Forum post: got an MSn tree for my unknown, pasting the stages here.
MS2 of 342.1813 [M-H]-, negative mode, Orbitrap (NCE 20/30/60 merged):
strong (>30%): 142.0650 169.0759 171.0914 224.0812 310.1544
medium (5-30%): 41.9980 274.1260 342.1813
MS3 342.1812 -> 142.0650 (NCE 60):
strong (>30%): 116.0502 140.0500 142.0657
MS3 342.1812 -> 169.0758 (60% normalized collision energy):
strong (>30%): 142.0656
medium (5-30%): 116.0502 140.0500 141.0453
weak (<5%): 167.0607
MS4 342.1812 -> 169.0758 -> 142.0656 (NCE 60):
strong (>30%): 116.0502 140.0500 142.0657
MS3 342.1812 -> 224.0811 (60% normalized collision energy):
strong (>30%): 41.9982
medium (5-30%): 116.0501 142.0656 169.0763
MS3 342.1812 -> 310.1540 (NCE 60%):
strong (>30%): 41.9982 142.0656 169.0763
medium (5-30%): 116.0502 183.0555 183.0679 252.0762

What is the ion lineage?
C19H24N3O3- -(C8H15NO3)-> C11H9N2- -(CHN)-> C10H8N-
C19H24N3O3- -(CH4O)-> C18H20N3O2-
FORMULA	C19H25N3O3
CLASS	Carboxylic acids and derivatives
SMILES	COC(=O)C(CC(C)C)NC(=O)N1CCc2c([nH]c3ccccc23)C1
